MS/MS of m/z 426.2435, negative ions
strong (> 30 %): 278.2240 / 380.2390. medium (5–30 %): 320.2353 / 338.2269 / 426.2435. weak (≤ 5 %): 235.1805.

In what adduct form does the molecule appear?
[M+HCOO]-
Possible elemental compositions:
C20H35N3O2S (+0.8 ppm), C20H32FN3O3 (+6.6 ppm), C17H31N7O3 (-9.3 ppm); 33 CHNOPSFCl formulas within 10 ppm
Elemental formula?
C20H35N3O2S
Fragment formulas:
380.2390 C20H34N3O2S-, 338.2269 C18H32N3OS-, 320.2353 C18H30N3O2-, 278.2240 C16H28N3O-, 235.1805 C14H23N2O-
Can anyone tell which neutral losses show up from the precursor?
CH2O2 (formic acid from the adduct) to 380.2390
In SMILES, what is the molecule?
CC(=O)NC1(C(=O)NCC2(N3CCSCC3)CCCCC2)CCCCC1
Title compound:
1-acetamido-N-{[1-(thiomorpholin-4-yl)cyclohexyl]methyl}cyclohexane-1-carboxamide
Instrument:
Bruker timsTOF Pro 2
Which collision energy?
20/40/60 eV combined
Collision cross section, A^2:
202.3
